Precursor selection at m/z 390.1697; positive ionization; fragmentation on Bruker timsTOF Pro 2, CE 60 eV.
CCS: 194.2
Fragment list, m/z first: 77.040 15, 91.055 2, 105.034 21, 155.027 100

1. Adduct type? [M+H]+
2. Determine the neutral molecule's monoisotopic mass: 389.1619
3. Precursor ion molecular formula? C19H25ClN5O2+
4. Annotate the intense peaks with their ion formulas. 155.027 C8H8ClO+, 105.034 C7H5O+, 77.040 C6H5+
5. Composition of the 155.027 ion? C8H8ClO+
6. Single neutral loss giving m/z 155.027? C11H17N5O
7. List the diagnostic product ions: 77.040 = phenyl
8. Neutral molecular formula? C19H24ClN5O2
9. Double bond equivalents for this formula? 10
10. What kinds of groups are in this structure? amide, methoxy, secondary amine, aniline nitrogen, benzene ring, pyrrolidine, pyrimidine
11. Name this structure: 4-[(3R)-3-{[(3-chloro-4-methoxyphenyl)methyl]amino}pyrrolidin-1-yl]-5,6-dimethylpyrimidine-2-carboxamide
12. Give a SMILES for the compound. C(N)(=O)c1nc(C)c(C)c(N2CCC(NCc3ccc(OC)c(Cl)c3)C2)n1
